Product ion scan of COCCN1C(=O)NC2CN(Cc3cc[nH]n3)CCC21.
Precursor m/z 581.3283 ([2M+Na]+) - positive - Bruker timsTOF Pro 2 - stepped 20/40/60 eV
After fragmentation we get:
m/e | Height | label
----- | ----- | -----
302.1589 | 100.0 | C13H21N5NaO2+
176.0904 | 4.5 | 
107.0611 | 3.1 | C6H7N2+
